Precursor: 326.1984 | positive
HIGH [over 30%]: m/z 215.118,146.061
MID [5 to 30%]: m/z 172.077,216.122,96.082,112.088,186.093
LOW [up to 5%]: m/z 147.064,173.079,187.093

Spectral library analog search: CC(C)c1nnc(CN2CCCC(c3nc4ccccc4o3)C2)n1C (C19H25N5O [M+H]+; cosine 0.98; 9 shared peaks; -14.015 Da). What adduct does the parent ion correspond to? [M+H]+. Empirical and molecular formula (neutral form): C18H23N5O. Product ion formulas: 215.118 C13H15N2O+; 186.093 C12H12NO+; 172.077 C11H10NO+; 146.061 C9H8NO+; 112.088 C5H10N3+; 96.082 C6H10N+. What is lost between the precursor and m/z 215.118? C5H9N3. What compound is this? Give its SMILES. CCc1nnc(CN2CCCC(c3nc4ccccc4o3)C2)n1C. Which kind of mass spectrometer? Bruker timsTOF Pro 2. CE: 40 eV. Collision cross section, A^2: 178.5.
